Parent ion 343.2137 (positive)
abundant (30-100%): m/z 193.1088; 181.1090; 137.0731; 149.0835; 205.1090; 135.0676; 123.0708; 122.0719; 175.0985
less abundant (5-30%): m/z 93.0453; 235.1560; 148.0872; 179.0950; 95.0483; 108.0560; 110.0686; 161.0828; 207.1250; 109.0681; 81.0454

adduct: [M+H]+
formula: C19H26N4O2
fragments: 205.1090 C10H13N4O+, 193.1088 C9H13N4O+, 181.1090 C8H13N4O+, 149.0835 C7H9N4+, 135.0676 C6H7N4+
smiles: CCC(CNc1cc(N2CCOCC2)ncn1)Oc1cccc(C)c1
instrument: Bruker timsTOF Pro 2
collision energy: 60 eV
ccs: 190.8
